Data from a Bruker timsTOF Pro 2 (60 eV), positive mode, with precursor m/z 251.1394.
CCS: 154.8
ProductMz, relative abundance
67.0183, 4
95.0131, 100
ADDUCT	[M+H]+
NEUTRAL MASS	250.1317
CANDIDATE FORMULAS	C13H18N2O3 (+1.5 ppm), C11H20F2N2S (+2.4 ppm), C7H19N6O2P (+5.6 ppm), C13H21ClF2 (+8.6 ppm); 10 CHNOPSFCl formulas within 10 ppm
FORMULA	C13H18N2O3
PRECURSOR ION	C13H19N2O3+
FRAGMENTS	95.0131 C5H3O2+; 67.0183 C4H3O+
SMILES	CCC(=O)NC1CCN(C(=O)c2ccoc2)CC1
NAME	N-[1-(furan-3-carbonyl)piperidin-4-yl]propanamide
